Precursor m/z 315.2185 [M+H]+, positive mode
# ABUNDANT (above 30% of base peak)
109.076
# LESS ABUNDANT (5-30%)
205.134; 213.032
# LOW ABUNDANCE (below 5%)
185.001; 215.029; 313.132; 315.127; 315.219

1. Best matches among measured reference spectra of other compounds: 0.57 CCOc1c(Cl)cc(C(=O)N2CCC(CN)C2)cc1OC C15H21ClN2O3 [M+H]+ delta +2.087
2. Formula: C18H26N4O
3. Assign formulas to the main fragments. 205.134 C12H17N2O+, 109.076 C6H9N2+
4. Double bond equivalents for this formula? 8
5. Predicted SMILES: n1c(C)c(CN2CCN(c3ccccc3OCC)CC2)cn1C
6. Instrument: Bruker timsTOF Pro 2
7. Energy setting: 20 eV
8. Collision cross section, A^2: 181.2
